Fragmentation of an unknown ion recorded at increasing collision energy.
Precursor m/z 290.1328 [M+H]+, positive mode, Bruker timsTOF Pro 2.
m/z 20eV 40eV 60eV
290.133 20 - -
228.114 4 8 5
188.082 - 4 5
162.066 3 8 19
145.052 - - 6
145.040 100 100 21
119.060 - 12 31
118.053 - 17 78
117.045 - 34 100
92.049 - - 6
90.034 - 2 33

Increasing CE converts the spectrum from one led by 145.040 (C8H5N2O+) to one led by 117.045 (C7H5N2+).
Chemical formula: C15H19N3OS
Output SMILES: CCSC1CCC(NC(=O)c2ccc3[nH]cnc3c2)C1
